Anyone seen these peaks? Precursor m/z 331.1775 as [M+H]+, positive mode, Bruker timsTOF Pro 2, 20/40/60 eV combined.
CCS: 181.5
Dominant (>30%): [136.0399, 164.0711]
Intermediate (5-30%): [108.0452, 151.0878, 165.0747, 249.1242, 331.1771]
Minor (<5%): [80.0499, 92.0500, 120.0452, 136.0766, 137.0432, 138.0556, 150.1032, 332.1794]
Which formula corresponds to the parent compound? C17H22N4O3
Does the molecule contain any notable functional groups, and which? amide; pyridine; pyrazole
Which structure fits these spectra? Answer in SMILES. CCOc1nc(C)ccc1C(=O)NC1CCOC1c1ccnn1C
Structure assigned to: 2-ethoxy-6-methyl-N-[(2S,3S)-2-(1-methyl-1H-pyrazol-5-yl)oxolan-3-yl]pyridine-3-carboxamide
